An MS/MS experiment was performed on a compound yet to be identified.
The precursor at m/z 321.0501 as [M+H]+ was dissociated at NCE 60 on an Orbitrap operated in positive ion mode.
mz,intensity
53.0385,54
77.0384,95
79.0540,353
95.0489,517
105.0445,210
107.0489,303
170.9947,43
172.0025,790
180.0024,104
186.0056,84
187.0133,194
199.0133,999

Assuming [M+H]+, what neutral mass results? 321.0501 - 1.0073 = 320.0428 Da.
Elemental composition C15H10F2N2O2S (-0.9 ppm, RDBE 11), picked from 49 formulas within 5 ppm.
What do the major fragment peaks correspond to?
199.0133 C8H5F2N2S+, loss of C7H6O2
172.0025 C7H4F2NS+, loss of C8H7NO2
107.0489 C7H7O+, loss of C8H4F2N2OS
95.0489 C6H7O+, loss of C9H4F2N2OS
79.0540 C6H7+, loss of C9H4F2N2O2S
Bond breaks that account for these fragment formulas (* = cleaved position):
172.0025 *c1nc2c(F)cc(F)cc2s1
107.0489 *COc1ccccc1
95.0489 *Oc1ccccc1
79.0540 *c1ccccc1
These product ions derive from O=C(COc1ccccc1)Nc1nc2c(F)cc(F)cc2s1, molecular formula C15H10F2N2O2S.
